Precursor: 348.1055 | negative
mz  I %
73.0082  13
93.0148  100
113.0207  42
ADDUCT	[M-H]-
FORMULA	C18H17F2NO4
PRECURSOR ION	C18H16F2NO4-
FRAGMENTS	113.0207 C6H3F2-, 93.0148 C6H2F-, 73.0082 C6H-
SMILES	COC(=O)C(CNC(=O)c1c(F)cccc1F)Cc1ccc(O)cc1
INSTRUMENT	Bruker timsTOF Pro 2
COLLISION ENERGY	60 eV
CCS	176.2
